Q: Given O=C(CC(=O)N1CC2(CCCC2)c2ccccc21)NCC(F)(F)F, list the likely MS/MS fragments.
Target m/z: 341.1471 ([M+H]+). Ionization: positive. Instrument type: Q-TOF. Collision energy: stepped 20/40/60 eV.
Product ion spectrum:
106.065:14 130.066:24 132.045:20 134.060:27 158.060:34 200.107:75 242.118:42 341.148:100
